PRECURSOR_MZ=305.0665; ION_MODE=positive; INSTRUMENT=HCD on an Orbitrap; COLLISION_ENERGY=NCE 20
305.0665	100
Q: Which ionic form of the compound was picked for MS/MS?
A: [M+H]+
Q: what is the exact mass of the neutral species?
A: 304.0590
Q: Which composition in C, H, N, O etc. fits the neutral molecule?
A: C13H12ClF3N2O
Q: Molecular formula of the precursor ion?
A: C13H13ClF3N2O+
Q: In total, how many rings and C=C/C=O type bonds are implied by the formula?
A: 7
